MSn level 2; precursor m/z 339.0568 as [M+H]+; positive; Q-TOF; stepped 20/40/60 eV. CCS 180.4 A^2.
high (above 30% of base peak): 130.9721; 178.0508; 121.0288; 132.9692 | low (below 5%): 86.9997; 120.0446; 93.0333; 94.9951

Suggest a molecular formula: C15H15ClN2O3S. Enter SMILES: CN(Cc1ccc(Cl)s1)C(=O)c1ccc(OCC(N)=O)cc1.
